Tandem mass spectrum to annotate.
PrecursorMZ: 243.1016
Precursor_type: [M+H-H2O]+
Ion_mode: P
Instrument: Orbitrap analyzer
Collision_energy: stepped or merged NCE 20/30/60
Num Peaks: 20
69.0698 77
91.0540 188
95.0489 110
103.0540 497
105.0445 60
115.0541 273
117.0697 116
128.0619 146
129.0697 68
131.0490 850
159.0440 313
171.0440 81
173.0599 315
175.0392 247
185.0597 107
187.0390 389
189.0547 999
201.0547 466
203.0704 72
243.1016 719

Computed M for [M+H-H2O]+: 243.1016 + 17.0033 = 260.1049
Exam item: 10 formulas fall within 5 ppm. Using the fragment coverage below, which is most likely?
C15H16O4 +0.1 ppm, 99%
C6H18FN4O4P -0.3 ppm, 94%
C8H16N6O2S -2.5 ppm, 73%
Formula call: C15H16O4 | +0.1 ppm | RDBE 8
How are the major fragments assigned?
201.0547 C12H9O3+, loss of C3H6
189.0547 C11H9O3+, loss of C4H6
187.0390 C11H7O3+, loss of C4H8
175.0392 C10H7O3+, loss of isoprene (C5H8)
173.0599 C11H9O2+, loss of C4H6O
159.0440 C10H7O2+, loss of C5H8O
131.0490 C9H7O+, loss of C6H8O2
115.0541 C9H7+, loss of C6H8O3
103.0540 C8H7+, loss of C7H8O3
Each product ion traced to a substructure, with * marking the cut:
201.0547 *C(*)Cc1c(OC)ccc2ccc(=O)oc12
189.0547 *Cc1c(OC)ccc2ccc(=O)oc12
187.0390 *Cc1c(OC)ccc2ccc(=O)oc12
175.0392 *c1c(OC)ccc2ccc(=O)oc12
Top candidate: Auraptenol, C15H16O4, SMILES C=C(C)C(O)Cc1c(OC)ccc2ccc(=O)oc12
Metabolite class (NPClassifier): Shikimates and Phenylpropanoids > Coumarins > Simple coumarins
